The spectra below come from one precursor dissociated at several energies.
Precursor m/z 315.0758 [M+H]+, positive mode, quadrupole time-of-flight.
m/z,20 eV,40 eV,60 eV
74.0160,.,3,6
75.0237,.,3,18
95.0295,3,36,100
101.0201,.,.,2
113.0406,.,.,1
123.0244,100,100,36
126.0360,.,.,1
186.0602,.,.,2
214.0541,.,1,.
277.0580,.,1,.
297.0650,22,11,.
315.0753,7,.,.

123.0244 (C7H4FO+) is most intense at low collision energy but is overtaken by 95.0295 (C6H4F+) at high collision energy.
{"fragments": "297.0650 C14H9F4N2O+, 123.0244 C7H4FO+, 95.0295 C6H4F+", "formula": "C14H10F4N2O2", "smiles": "O=C(Nc1cccn(CC(F)(F)F)c1=O)c1ccc(F)cc1"}
